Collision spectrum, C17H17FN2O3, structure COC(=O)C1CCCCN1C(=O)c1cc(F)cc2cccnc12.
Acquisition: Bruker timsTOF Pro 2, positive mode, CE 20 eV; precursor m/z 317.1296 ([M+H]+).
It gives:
30-100%: 174.0356 [C10H5FNO+]; 257.1092 [C15H14FN2O+]; 285.1040 [C16H14FN2O2+]; 317.1303 [C17H18FN2O3+]
Ion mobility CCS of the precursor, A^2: 168.6
